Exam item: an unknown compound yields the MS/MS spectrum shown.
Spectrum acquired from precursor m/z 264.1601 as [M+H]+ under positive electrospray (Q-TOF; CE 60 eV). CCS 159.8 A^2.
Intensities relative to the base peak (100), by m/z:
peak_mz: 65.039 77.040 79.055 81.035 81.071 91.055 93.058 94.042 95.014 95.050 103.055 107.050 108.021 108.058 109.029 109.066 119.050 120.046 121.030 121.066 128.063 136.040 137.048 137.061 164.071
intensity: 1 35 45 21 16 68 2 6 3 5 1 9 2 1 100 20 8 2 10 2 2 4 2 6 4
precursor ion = C15H22NO3+
formula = C15H21NO3
rdbe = 6
smiles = CC(C)c1ccoc1C(=O)N1CCOCC2(CC2)C1
